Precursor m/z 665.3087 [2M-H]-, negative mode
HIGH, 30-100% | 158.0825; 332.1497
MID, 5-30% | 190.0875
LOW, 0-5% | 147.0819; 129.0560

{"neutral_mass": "333.1576", "formula": "C18H23NO5", "rdbe": "8", "groups": "carboxylic acid, amide, benzene ring", "smiles": "Cc1cc2c(cc1C)C(C(=O)NCC1(C(=O)O)CCOCC1)CO2", "instrument": "Bruker timsTOF Pro 2", "collision_energy": "60 eV", "ccs": "252.0"}
